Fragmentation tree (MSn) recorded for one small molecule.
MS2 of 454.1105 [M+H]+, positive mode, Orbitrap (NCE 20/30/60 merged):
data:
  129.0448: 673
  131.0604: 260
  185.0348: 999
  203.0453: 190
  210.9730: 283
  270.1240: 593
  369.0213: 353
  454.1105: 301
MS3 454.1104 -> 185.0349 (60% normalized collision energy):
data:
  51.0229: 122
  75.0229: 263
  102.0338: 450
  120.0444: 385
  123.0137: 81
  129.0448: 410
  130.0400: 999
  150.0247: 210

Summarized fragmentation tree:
C22H21ClN5O2S+ -(C12H16ClN3S)-> C10H5N2O2+
- What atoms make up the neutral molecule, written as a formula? C22H20ClN5O2S
- Chemical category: Organoheterocyclic compounds > Benzopyrazoles > Indazoles
- Assigned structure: O=C(Cn1nc(C(=O)N2CCCCC2)c2ccccc21)Nc1nc2ccc(Cl)cc2s1
- Identify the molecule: N~1~-(6-CHLORO-1,3-BENZOTHIAZOL-2-YL)-2-[3-(PIPERIDINOCARBONYL)-1H-INDAZOL-1-YL]ACETAMIDE
